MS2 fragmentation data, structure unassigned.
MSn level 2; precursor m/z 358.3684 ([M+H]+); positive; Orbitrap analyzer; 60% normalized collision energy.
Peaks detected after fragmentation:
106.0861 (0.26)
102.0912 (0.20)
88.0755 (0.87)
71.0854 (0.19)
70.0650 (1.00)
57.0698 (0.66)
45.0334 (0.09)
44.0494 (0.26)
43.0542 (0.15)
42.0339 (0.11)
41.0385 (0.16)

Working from [M+H]+: M = 358.3684 - 1.0073 = 357.3611 Da.
No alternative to C22H47NO2 lies within 5 ppm; its error is +1.2 ppm and RDBE is 0.
Taking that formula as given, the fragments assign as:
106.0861 C4H12NO2+, loss of C18H36
102.0912 C5H12NO+, loss of C17H36O
88.0755 C4H10NO+, loss of C18H38O
71.0854 C5H11+, loss of C17H37NO2
70.0650 C4H8N+, loss of C18H40O2
57.0698 C4H9+, loss of C18H39NO2; butyl cation
44.0494 C2H6N+, loss of C20H42O2
43.0542 C3H7+, loss of C19H41NO2
41.0385 C3H5+, loss of C19H43NO2
Fragment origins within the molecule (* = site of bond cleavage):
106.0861 *N(CCO)CCO
71.0854 *CCCCC
57.0698 *CCCC
Identification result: Stearyldiethanolamine (C22H47NO2) with SMILES CCCCCCCCCCCCCCCCCCN(CCO)CCO.
Compound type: Organonitrogen compounds / Amines
